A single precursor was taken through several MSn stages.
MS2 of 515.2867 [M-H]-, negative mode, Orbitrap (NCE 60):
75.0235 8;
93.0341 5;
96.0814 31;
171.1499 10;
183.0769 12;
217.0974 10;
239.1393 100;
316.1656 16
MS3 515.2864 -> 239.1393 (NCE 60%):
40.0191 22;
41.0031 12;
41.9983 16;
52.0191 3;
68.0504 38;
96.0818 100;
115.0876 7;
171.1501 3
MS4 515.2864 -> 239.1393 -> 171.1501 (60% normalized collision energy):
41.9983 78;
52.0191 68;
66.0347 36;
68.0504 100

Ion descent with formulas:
C27H39N4O6- -(C15H20N2O3)-> C12H19N2O3- -(C3O2)-> C9H19N2O-
What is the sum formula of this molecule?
C27H40N4O6
Structural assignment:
CCCCN1C(=O)C(=CC=CC2C(=O)N(CCCC)C(=O)N(CCCC)C2=O)C(=O)N(CCCC)C1=O
What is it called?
DiBAC4(3)
